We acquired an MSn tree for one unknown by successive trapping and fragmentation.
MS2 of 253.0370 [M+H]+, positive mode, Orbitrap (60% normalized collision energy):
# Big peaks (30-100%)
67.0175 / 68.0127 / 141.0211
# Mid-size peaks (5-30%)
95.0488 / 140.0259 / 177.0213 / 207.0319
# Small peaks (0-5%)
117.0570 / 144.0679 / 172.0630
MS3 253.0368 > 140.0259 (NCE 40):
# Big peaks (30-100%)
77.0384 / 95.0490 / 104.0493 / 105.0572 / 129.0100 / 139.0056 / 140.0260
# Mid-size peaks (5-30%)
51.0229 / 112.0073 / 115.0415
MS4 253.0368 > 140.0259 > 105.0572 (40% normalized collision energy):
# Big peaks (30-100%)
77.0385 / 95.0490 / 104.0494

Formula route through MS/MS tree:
C11H10ClN2O3+ -(C4H3NO3)-> C7H7ClN+ -(Cl)-> C7H7N+
FORMULA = C11H9ClN2O3
SMILES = O=C(O)CC1=NN(c2cccc(Cl)c2)C(=O)C1
